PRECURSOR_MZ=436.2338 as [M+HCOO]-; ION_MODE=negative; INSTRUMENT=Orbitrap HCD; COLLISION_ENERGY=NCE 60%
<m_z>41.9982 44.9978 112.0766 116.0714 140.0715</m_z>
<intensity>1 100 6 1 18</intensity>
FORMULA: C22H33NO5
PRECURSOR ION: C23H34NO7-
NP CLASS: Terpenoids > Sesquiterpenoids
NAME: Berkedrimane A
SMILES: CC(=O)NC(C(=O)OC1CCC(C)(C)C2CC=C3C(=O)OCC3C12C)C(C)C
